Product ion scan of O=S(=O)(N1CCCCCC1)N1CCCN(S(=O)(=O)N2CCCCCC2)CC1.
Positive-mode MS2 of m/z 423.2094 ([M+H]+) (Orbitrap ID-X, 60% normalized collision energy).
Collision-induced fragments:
98.0961 999 C6H12N+
70.0648 504 C4H8N+
162.0583 370 C6H12NO2S+
69.0695 216 C5H9+
44.0493 185 C2H6N+
55.0540 175 C4H7+
56.0492 109 C3H6N+
96.0804 81 C6H10N+
81.0696 59 C6H9+
100.1118 48 C6H14N+
97.0757 39 C5H9N2+
99.0914 36 C5H11N2+
42.0337 35 C2H4N+
83.0726 24 C5H9N+
163.0536 20 C5H11N2O2S+
